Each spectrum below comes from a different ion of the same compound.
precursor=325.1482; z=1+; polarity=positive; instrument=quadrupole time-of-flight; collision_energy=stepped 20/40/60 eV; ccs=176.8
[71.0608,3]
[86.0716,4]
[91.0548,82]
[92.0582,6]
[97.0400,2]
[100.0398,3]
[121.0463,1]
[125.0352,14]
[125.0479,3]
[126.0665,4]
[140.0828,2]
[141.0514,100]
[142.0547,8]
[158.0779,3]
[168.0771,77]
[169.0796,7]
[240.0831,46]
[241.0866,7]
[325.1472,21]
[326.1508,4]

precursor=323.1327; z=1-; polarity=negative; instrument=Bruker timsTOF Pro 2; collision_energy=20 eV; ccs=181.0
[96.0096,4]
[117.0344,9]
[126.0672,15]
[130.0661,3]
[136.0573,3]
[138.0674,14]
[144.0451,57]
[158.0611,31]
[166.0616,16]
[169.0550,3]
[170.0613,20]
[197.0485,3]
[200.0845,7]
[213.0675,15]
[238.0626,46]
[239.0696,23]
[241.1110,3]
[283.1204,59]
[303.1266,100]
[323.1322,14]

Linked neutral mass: 324.1409 from 325.1482 as [M+H]+, 324.1400 from 323.1327 as [M-H]-
- Formula: C15H18F2N4O2
- Can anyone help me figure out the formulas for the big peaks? from the [M-H]- precursor, 303.1266 C15H16FN4O2-; 283.1204 C15H15N4O2-; 238.0626 C13H8N3O2-; 158.0611 C10H8NO-; 144.0451 C9H6NO-
- Structure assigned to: N-(2,2-difluoro-1-phenylethyl)-3-[3-(dimethylamino)-1,2,4-oxadiazol-5-yl]propanamide
- Propose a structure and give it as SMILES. CN(C)c1noc(CCC(=O)NC(c2ccccc2)C(F)F)n1
